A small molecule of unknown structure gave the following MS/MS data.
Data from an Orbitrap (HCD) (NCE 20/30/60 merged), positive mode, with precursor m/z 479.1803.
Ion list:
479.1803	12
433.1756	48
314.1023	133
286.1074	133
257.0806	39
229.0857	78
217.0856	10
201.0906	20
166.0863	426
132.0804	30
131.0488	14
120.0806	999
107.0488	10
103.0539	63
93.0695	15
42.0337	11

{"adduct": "[M+H]+", "neutral_mass": "478.1740", "fragments": "314.1023 C17H16NO5+; 166.0863 C9H12NO2+; 120.0806 C8H10N+", "formula": "C26H26N2O7", "rdbe": "15", "groups": "carboxylic acid, amide, benzene ring", "name": "EiM07-17378", "smiles": "O=C(COc1ccc2c3c(c(=O)oc2c1)CCCC3)NCC(=O)NC(Cc1ccccc1)C(=O)O"}
